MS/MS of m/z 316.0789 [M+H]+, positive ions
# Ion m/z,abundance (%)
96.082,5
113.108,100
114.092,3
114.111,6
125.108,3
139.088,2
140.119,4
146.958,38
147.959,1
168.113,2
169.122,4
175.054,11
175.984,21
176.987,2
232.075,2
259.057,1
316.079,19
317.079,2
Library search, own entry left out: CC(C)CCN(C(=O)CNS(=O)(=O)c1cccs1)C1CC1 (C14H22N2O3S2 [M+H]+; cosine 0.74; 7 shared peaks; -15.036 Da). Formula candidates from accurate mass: C12H17N3O3S2 (+1.6 ppm), C9H13ClF3N5O2 (+2.0 ppm), C8H13F3N5O3P (+2.6 ppm), C10H14N5O5P (-5.2 ppm), C12H11F6NO2 (+7.1 ppm); 60 CHNOPSFCl formulas within 10 ppm. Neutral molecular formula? C12H17N3O3S2. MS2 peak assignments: 175.984 C5H6NO2S2+, 146.958 C4H3O2S2+, 140.119 C7H14N3+, 113.108 C6H13N2+. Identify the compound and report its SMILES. CC(C)CCc1noc(CNS(=O)(=O)c2cccs2)n1. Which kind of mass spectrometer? Bruker timsTOF Pro 2. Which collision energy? 20 eV. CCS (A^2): 171.7.
